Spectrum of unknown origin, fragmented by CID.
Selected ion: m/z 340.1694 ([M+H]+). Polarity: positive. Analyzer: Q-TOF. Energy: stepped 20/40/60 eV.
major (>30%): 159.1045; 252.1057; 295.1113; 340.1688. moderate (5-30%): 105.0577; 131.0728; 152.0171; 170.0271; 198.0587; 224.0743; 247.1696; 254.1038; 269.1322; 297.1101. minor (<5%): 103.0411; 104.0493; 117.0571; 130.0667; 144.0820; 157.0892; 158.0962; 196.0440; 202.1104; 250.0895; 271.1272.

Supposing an [M+H]+ ion, M works out to 340.1694 - 1.0073 = 339.1621 Da.
Taking C16H25N3O3S from the 41 candidates at 10 ppm (+1.4 ppm error, RDBE 6).
Interpreting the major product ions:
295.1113 C14H19N2O3S+, loss of dimethylamine or ethylamine (C2H7N)
269.1322 C13H21N2O2S+, loss of C3H5NO
252.1057 C13H18NO2S+, loss of C3H8N2O
224.0743 C11H14NO2S+, loss of C5H12N2O
198.0587 C9H12NO2S+, loss of C7H14N2O
159.1045 C11H13N+, loss of C5H13N2O3S
152.0171 C7H6NOS+, loss of C9H20N2O2
Q: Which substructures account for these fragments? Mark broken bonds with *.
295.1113 *C(=O)NC1CCN(c2ccc(S(=O)(=O)CC)cc2)CC1
269.1322 *NC1CCN(c2ccc(S(=O)(=O)CC)cc2)CC1
252.1057 *C1CCN(c2ccc(S(=O)(=O)CC)cc2)CC1
159.1045 *c1ccc(N2CCC(*)CC2)cc1
Confirmed: CCNC(=O)NC1CCN(c2ccc(S(=O)(=O)CC)cc2)CC1 (C16H25N3O3S).
